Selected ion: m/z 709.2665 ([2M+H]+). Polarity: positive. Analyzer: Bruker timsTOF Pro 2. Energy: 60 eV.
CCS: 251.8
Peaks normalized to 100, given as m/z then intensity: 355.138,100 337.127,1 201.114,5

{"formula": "C19H16F2N4O", "precursor_ion": "C38H33F4N8O2+", "rdbe": "13", "smiles": "O=C(Cc1c(F)cccc1F)Nc1cccc(-c2nc(C3CC3)n[nH]2)c1"}
